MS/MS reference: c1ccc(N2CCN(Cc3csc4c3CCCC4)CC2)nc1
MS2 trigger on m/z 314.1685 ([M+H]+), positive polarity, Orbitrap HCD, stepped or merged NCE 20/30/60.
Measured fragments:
#1 151.0574	100 <C9H11S+>
#2 314.1684	25 <C18H24N3S+>
#3 162.1025	13 <C9H12N3+>
#4 123.0260	5 <C7H7S+>
